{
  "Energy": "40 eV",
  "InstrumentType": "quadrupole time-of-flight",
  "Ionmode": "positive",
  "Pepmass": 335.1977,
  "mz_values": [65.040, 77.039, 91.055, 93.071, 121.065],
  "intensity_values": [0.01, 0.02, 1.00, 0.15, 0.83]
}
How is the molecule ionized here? [M+H]+. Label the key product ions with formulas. 121.065 C8H9O+; 93.071 C7H9+; 91.055 C7H7+. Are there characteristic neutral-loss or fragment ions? 91.055 = benzyl/tropylium. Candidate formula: C18H26N2O4. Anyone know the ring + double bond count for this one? 7. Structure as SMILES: COc1ccccc1CN(CC1CCCO1)C(=O)C1CNCCO1. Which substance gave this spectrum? N-[(2-methoxyphenyl)methyl]-N-[(oxolan-2-yl)methyl]morpholine-2-carboxamide.
